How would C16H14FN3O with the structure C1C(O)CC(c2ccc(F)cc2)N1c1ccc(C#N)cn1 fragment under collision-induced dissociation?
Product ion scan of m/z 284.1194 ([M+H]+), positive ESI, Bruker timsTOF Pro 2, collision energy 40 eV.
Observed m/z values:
(162.0672,999) [C8H8N3O+]
(144.0563,975)
(147.0611,934) [C10H8F+]
(103.0296,878) [C6H3N2+]
(146.0530,688) [C10H7F+]
(127.0551,668)
(157.0640,527)
(170.0721,509)
(132.0563,493)
(156.0564,362)
(120.0563,333)
(109.0453,197) [C7H6F+]
(163.0760,171) [C8H9N3O+]
(105.0448,139) [C6H5N2+]
(145.0448,98) [C10H6F+]
(117.0452,91) [C7H5N2+]
CCS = 166.8
